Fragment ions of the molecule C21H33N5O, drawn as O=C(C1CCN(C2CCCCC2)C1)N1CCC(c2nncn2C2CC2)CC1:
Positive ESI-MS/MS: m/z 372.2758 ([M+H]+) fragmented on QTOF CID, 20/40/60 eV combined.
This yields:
30-100%	372.2765	193.1454	180.1389
5-30%	96.0811	70.0656	261.1713
0-5%	205.1456	98.0605
Collision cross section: 189.5
